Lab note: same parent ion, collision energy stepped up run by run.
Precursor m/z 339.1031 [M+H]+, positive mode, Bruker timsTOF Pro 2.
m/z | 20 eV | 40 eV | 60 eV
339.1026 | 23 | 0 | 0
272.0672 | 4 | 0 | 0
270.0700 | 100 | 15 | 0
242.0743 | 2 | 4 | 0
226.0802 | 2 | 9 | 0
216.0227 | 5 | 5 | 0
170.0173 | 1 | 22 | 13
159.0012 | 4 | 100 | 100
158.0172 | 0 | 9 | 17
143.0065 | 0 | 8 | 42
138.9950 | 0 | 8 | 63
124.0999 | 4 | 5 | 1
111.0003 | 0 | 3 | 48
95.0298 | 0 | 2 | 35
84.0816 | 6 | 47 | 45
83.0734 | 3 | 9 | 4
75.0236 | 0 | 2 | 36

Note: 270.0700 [C13H14ClFNO2+] is the top peak at low CE, replaced by 159.0012 [C7H5ClFO+] once the energy is high.
1. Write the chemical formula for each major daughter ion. 270.0700 C13H14ClFNO2+; 170.0173 C8H6ClFN+; 159.0012 C7H5ClFO+; 158.0172 C7H6ClFN+; 143.0065 C7H5ClF+; 138.9950 C7H4ClO+; 95.0298 C6H4F+; 84.0816 C5H10N+
2. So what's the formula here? C15H16ClFN4O2
3. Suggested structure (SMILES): O=C(O)C(c1c(F)cccc1Cl)N1CCCC(n2ccnn2)C1
4. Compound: 2-(2-chloro-6-fluorophenyl)-2-[3-(1H-1,2,3-triazol-1-yl)piperidin-1-yl]acetic acid
